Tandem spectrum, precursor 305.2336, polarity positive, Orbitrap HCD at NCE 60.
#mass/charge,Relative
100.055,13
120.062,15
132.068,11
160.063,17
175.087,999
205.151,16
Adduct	[M+H]+
Neutral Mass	304.2263
Candidate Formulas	C17H28N4O (0.0 ppm), C17H36S2 (+1.6 ppm), C14H29FN4O2 (-3.7 ppm), C16H32O5 (+4.4 ppm)
Formula	C17H28N4O
Fragments	175.087 C10H11N2O+
Class	Organoheterocyclic compounds > Benzimidazoles
Smiles	CCN(CC)CCCNCc1ccc2c(c1)n(C)c(=O)n2C
